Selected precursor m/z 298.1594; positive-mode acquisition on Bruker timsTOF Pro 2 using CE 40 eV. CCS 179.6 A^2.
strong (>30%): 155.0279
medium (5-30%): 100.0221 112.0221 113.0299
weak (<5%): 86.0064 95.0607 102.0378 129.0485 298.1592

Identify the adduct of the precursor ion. [M+H]+. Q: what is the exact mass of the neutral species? 297.1511. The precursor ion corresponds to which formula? C14H24N3O2S+. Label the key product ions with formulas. 155.0279 C6H7N2OS+, 113.0299 C5H7NS+, 112.0221 C5H6NS+, 100.0221 C4H6NS+. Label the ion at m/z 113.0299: C5H7NS+. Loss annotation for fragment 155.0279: C8H17NO. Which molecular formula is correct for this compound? C14H23N3O2S. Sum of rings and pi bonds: 5. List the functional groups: urea, thiazole. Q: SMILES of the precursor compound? Cc1ncsc1CNC(=O)NC1CC(C)(C)OC1(C)C.
